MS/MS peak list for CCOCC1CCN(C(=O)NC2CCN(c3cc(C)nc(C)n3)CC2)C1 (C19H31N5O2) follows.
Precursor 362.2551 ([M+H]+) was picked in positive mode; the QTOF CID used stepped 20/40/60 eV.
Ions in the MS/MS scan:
  mz[136.0873]=14 "C7H10N3+"
  mz[190.1342]=17 "C11H16N3+"
  mz[233.1403]=100 "C12H17N4O+"
  mz[362.2560]=49 "C19H32N5O2+"
CCS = 201.3
